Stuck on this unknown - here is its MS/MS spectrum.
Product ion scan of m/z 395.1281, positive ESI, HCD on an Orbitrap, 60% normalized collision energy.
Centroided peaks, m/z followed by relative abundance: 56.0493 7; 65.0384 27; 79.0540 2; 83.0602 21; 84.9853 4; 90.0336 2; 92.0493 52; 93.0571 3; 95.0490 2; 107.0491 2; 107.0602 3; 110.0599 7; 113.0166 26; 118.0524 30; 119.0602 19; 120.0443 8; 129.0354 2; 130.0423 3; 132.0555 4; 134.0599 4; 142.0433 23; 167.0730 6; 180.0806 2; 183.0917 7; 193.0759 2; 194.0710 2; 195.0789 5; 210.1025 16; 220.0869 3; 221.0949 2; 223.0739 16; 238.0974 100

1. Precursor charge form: [M+H]+
2. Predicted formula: C19H18N6O2S
3. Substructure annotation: amide, benzene ring
4. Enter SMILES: CCc1nnc(NC(=O)COc2ccc(C)cc2-n2nc3ccccc3n2)s1
